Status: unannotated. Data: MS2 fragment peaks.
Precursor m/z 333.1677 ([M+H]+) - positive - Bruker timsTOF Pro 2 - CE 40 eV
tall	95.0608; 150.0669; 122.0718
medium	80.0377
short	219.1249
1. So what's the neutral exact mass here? 332.1597
2. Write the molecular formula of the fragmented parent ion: C15H21N6O3+
3. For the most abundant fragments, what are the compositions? 219.1249 C11H15N4O+, 150.0669 C7H8N3O+, 122.0718 C6H8N3+, 95.0608 C5H7N2+, 80.0377 C4H4N2+
4. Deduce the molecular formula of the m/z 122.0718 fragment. C6H8N3+
5. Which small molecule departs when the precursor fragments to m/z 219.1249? C4H6N2O2
6. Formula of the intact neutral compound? C15H20N6O3
7. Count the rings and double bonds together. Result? 9
8. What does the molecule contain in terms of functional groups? amide, aniline nitrogen, pyrazole
9. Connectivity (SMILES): CN(C)c1cnc(C(=O)NC2COCC2Oc2cnn(C)c2)cn1
